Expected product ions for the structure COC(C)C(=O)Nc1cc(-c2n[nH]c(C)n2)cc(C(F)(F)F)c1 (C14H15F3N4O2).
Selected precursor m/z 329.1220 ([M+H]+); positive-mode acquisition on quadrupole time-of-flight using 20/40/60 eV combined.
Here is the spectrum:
329.1229 100
269.1017 55
243.0858 19
282.0730 7
297.0962 6
226.0604 6
213.0571 6
186.0406 5
214.0842 4
249.0951 4
198.0531 3
185.0362 3
187.0519 3
254.0777 3
199.0588 2
208.0684 2
